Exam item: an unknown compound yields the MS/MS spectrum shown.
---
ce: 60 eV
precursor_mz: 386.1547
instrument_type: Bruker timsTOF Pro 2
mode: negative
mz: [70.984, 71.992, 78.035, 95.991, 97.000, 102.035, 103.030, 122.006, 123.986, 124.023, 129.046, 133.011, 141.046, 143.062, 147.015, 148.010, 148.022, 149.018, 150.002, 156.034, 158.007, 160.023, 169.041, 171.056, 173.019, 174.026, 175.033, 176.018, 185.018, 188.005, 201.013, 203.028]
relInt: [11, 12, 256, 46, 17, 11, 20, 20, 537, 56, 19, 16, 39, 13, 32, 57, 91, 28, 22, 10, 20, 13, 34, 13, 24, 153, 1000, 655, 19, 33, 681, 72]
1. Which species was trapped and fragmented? [M-H]-
2. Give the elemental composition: C20H25N3O3S
3. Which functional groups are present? amide, pyridine, thiophene
4. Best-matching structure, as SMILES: CC(C)OC1CCC(NC(=O)c2sccc2NC(=O)c2ccncc2)CC1
